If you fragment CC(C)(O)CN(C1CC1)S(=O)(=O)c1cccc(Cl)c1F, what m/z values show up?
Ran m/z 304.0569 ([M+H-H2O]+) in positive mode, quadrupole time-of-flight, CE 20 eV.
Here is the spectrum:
strong (>30%): 82.066 [C5H8N+] 111.105 [C7H13N+]
medium (5-30%): 96.081 [C6H10N+] 108.081 [C7H10N+] 110.097 [C7H12N+] 176.957 [C6H3ClFOS+] 192.952 [C6H3ClFO2S+] 304.057 [C13H16ClFNO2S+]
